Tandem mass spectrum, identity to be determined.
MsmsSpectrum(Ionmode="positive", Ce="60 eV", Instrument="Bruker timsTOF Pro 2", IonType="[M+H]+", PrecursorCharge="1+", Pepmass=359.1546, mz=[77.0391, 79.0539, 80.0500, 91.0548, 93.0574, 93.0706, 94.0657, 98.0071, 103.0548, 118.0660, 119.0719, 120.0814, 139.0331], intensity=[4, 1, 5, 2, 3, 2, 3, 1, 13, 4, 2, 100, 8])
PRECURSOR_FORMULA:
C18H23N4O2S+
Which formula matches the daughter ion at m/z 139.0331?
C6H7N2S+
Which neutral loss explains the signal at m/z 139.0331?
C12H16N2O2
Do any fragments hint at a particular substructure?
91.0548 = benzyl/tropylium; 77.0391 = phenyl
What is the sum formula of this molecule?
C18H22N4O2S
Double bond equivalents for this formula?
10
Putative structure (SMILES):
CCC(=O)Nc1ccc(C(C)NC(=O)C(C)Sc2ncccn2)cc1
Name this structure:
N-[1-(4-propanamidophenyl)ethyl]-2-(pyrimidin-2-ylsulfanyl)propanamide
